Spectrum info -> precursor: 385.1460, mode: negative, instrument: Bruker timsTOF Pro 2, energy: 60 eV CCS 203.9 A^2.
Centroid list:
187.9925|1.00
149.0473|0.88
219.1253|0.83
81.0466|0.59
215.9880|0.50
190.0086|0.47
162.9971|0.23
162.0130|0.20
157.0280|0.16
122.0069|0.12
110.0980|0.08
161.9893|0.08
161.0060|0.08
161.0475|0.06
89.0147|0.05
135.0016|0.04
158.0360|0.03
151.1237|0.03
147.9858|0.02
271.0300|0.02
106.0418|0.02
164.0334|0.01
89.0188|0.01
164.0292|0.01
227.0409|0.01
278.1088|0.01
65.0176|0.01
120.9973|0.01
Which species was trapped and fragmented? [M-H]-
Give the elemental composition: C18H22N6O2S
Structure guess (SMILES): CCC(CC)n1nc(C)cc1C(=O)Nc1nc(-c2c[nH]c(C(N)=O)c2)cs1
